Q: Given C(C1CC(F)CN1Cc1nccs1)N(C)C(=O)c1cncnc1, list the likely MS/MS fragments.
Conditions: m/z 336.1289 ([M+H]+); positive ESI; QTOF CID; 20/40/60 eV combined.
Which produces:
# Low abundance, up to 5%
231.125 / 224.120 / 221.120 / 202.098 / 112.022 / 86.006 / 80.050
# Less abundant, 5 to 30%
316.123 / 208.088 / 199.070 / 179.064 / 177.049 / 120.056 / 98.006 / 79.030
# Abundant, over 30%
336.130 / 251.131 / 114.072 / 107.024 / 94.066
Ion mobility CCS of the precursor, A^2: 173.6
